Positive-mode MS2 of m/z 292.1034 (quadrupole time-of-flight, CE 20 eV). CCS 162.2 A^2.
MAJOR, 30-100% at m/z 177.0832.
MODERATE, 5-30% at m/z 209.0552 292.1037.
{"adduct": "[M+H]+", "candidate_formulas": "C13H14FN5S (+2.5 ppm), C9H14FN5O5 (-6.1 ppm), C8H20F2N3O2PS (-7.1 ppm); 31 CHNOPSFCl formulas within 10 ppm", "formula": "C13H14FN5S", "groups": "thioether, benzene ring, imidazole, aryl fluoride", "name": "1-ethyl-5-fluoro-2-{[(4-methyl-4H-1,2,4-triazol-3-yl)sulfanyl]methyl}-1H-1,3-benzodiazole", "smiles": "CCn1c(CSc2nncn2C)nc2cc(F)ccc21"}
